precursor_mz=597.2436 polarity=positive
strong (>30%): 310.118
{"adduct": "[2M+Na]+", "formula": "C15H17N3O3", "instrument": "Bruker timsTOF Pro 2", "collision_energy": "40 eV", "ccs": "223.9"}
